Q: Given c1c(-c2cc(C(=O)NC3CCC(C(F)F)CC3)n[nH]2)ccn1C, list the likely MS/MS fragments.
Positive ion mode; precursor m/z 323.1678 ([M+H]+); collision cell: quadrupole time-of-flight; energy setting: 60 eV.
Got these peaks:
65.039	4	C5H5+
77.039	8	C6H5+
78.034	6	C5H4N+
81.057	5
89.039	3
90.046	4
91.055	25	C7H7+
92.051	15
93.070	2	C7H9+
94.065	13	C6H8N+
117.058	33
118.066	100
119.061	96
174.067	27	C9H8N3O+
